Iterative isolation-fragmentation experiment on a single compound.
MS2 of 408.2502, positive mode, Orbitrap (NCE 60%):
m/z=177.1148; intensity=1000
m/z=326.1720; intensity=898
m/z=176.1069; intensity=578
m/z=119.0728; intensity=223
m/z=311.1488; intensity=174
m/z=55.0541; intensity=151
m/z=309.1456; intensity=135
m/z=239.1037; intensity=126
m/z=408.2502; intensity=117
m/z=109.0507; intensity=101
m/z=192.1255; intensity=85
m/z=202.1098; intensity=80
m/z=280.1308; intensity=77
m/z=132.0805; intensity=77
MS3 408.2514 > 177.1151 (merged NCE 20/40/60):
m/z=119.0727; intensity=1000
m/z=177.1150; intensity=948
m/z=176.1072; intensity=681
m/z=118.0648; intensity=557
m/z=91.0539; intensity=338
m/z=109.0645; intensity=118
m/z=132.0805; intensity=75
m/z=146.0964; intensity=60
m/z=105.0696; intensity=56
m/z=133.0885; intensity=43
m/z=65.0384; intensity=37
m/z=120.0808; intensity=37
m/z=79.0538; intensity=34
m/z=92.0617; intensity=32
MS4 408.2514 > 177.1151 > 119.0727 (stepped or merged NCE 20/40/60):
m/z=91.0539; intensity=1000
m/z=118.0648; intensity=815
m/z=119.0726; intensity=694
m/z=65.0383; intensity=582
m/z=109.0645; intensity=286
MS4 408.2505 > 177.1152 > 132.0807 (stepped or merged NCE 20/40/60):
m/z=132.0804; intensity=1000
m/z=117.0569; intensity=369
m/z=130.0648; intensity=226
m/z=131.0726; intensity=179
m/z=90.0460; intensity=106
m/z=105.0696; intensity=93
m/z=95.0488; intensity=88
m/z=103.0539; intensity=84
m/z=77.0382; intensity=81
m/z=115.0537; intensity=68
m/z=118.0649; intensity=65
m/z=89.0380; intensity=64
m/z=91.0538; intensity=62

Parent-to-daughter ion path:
C22H30N7O+ -(C11H15N6)-> C11H15NO+ -(C3H6O)-> C8H9N+
C22H30N7O+ -(C11H15N6)-> C11H15NO+ -(C2H5O)-> C9H10N+
1. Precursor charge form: [M+H]+
2. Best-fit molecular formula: C22H29N7O
3. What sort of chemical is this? Morpholines
4. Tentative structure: n1c(Nc2ccc(N3CCOCC3)cc2C)nc(NC2CCCCC2)c2[nH]cnc12
